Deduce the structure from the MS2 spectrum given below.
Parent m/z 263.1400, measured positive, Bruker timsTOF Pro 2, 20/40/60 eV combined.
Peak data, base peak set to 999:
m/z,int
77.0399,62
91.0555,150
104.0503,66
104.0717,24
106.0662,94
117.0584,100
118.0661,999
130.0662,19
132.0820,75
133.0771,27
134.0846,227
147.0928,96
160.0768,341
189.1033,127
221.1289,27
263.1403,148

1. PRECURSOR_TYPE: [M+H]+
2. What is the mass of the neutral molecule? 262.1317
3. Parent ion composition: C14H19N2O3+
4. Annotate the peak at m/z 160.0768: C10H10NO+
5. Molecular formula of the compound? C14H18N2O3
6. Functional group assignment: ester; lactam; secondary amine; benzene ring
7. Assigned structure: O(CC)C(=O)CNC1CC(=O)N(c2ccccc2)C1
